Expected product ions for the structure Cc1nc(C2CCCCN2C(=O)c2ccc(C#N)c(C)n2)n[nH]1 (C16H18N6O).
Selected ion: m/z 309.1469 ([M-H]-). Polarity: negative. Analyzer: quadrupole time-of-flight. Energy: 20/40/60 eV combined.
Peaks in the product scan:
High (>30%): m/z 309.1464 [C16H17N6O-] 148.0877 [C8H10N3-]
Mid (5-30%): m/z 160.0522 [C8H6N3O-] 132.0567 [C7H6N3-]
Low (<5%): m/z 191.0946 [C9H11N4O-] 121.0646 117.0454 [C7H5N2-]
CCS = 184.6
